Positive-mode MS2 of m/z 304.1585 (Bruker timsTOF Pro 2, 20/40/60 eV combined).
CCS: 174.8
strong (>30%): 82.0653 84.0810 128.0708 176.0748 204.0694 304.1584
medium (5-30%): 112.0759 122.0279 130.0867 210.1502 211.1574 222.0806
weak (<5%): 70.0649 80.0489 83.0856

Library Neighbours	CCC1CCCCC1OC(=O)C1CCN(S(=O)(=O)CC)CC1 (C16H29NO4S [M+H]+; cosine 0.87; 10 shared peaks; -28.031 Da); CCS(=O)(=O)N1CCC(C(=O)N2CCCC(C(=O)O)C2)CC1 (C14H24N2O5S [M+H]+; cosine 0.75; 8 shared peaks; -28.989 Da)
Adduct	[M+H]+
Formula	C14H25NO4S
Fragments	222.0806 C8H16NO4S+, 204.0694 C8H14NO3S+, 176.0748 C7H14NO2S+, 130.0867 C6H12NO2+, 128.0708 C6H10NO2+, 112.0759 C6H10NO+, 84.0810 C5H10N+, 82.0653 C5H8N+
Rdbe	3
Smiles	CCS(=O)(=O)N1CCC(C(=O)OC2CCCCC2)CC1
